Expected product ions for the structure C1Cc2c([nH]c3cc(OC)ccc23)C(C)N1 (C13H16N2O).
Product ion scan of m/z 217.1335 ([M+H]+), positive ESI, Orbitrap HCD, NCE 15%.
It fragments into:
#mass|rel_int
217.1336|12
200.1069|74
188.1068|100
174.0911|8
